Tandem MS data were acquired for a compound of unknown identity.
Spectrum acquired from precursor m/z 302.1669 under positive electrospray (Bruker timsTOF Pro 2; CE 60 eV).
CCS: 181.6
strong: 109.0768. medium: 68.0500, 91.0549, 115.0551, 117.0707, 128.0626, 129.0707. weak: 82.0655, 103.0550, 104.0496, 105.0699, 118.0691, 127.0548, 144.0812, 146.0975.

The [M+H]+ assignment implies a neutral mass of 302.1669 - 1.0073 = 301.1596 Da.
formula_candidates=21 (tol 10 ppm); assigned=C17H20FN3O; error=+1.9 ppm; rdbe=9
Assign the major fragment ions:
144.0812 C10H10N+, loss of C7H11FN2O
127.0548 C10H7+, loss of C7H14FN3O
115.0551 C6H8FO+, loss of C11H13N3
68.0500 C4H6N+, loss of C13H15FN2O
So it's Cc1n[nH]c(C)c1CC(=O)N1CCC(F)(c2ccccc2)C1, which fits C17H20FN3O.
